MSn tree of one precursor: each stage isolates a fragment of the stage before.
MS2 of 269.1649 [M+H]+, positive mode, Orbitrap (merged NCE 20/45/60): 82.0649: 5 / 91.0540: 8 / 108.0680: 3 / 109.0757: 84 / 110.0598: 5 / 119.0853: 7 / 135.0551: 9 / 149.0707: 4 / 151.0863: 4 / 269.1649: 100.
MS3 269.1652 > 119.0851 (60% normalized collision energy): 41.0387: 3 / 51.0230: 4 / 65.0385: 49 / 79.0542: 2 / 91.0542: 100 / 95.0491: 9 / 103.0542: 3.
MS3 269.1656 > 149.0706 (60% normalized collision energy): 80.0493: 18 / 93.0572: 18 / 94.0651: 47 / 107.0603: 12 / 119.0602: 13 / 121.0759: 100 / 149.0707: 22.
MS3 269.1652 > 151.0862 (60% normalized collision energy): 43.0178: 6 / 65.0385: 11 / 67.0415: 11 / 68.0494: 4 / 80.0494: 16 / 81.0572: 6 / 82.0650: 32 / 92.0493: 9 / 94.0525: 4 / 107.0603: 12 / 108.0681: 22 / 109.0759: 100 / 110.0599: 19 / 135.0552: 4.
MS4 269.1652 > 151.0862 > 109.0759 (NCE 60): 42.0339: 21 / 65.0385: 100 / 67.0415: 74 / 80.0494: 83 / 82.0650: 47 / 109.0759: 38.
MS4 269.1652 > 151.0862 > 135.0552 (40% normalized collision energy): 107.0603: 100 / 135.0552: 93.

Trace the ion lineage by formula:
C17H21N2O+ -(C8H10N2O)-> C9H11+
C17H21N2O+ -(C9H12)-> C8H9N2O+
C17H21N2O+ -(C9H10)-> C8H11N2O+ -(C2H2O)-> C6H9N2+
C17H21N2O+ -(C9H10)-> C8H11N2O+ -(CH4)-> C7H7N2O+
{"formula": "C17H20N2O", "smiles": "Cc1ccncc1NC(=O)CC(C)(C)c1ccccc1"}
